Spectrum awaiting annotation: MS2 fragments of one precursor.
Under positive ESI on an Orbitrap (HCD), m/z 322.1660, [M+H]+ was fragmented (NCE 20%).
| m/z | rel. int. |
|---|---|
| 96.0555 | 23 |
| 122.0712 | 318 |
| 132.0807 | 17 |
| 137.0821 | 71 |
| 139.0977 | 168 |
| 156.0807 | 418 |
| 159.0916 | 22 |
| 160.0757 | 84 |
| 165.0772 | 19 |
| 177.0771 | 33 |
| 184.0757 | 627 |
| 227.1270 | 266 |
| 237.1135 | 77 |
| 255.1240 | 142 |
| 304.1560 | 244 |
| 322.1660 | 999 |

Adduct [M+H]+ -> M = 322.1660 - 1.0073 = 321.1587 Da
Considering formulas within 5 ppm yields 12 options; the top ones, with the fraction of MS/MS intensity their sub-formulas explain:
C18H19N5O -0.7 ppm, 89%
C10H23N7O3S +1.3 ppm, 26%
C10H21ClFN9 -1.6 ppm, 75%
C13H19F4N5 +3.3 ppm, 27%
C15H20FN5O2 -4.3 ppm, 81%
Fragment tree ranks C18H19N5O first (-0.7 ppm, RDBE 12).
With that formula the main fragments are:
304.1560 C18H18N5+, loss of water (H2O)
255.1240 C14H15N4O+, loss of C4H5N
184.0757 C12H10NO+, loss of C6H10N4
160.0757 C10H10NO+, loss of C8H10N4
156.0807 C11H10N+, loss of C7H10N4O
139.0977 C6H11N4+, loss of C12H9NO
122.0712 C6H8N3+, loss of C12H12N2O
Bond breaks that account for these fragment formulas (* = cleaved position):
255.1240 *C(C(=O)NCCNc1ncccn1)c1ccccc1
184.0757 *C(=O)C(c1ccccc1)n1cccc1
160.0757 *CCNC(=O)C(*)c1ccccc1
156.0807 *C(c1ccccc1)n1cccc1
Solution: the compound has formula C18H19N5O and SMILES C(CNC(=O)C(c1ccccc1)n1cccc1)Nc1ncccn1.
Configuration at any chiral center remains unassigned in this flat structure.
